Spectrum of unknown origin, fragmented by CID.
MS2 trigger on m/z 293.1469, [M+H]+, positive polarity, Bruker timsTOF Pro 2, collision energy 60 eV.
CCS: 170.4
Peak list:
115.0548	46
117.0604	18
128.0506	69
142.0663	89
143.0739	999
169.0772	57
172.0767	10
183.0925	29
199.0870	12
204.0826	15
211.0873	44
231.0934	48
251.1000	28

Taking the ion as [M+H]+, the neutral mass is 293.1469 - 1.0073 = 292.1396 Da.
Formula: C16H18F2N2O, +3.1 ppm, RDBE 8 (one of 24 candidates at 10 ppm).
Given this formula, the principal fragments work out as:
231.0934 C13H12FN2O+, loss of C3H7F
211.0873 C13H11N2O+, loss of C3H8F2
128.0506 C6H7FNO+, loss of C10H12FN
115.0548 C6H8FO+, loss of C10H11FN2
Our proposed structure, Cc1ccc2cc(C(=O)N(CC(F)F)C(C)C)ccc2n1, matches the formula C16H18F2N2O.
